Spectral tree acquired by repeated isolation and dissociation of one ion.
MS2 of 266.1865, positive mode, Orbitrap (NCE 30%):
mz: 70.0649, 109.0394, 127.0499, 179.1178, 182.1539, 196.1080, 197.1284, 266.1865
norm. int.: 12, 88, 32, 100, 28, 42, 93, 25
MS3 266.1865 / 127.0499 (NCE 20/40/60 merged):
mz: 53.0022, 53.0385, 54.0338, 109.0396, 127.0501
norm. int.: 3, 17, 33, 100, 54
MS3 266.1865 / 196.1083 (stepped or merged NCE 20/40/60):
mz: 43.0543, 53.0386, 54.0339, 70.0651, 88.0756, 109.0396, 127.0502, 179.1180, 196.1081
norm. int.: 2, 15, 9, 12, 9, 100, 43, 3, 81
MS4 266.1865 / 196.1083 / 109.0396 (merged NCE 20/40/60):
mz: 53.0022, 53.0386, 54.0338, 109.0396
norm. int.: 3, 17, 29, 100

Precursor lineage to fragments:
C14H24N3O2+, minus C5H10 gives C9H14N3O2+, minus C4H9NO gives C5H5N2O+
What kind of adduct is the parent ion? [M+H]+
What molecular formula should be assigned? C14H23N3O2
Report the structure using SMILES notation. CCC(CC)n1nc(C(=O)N2CC(C)(O)C2)cc1C
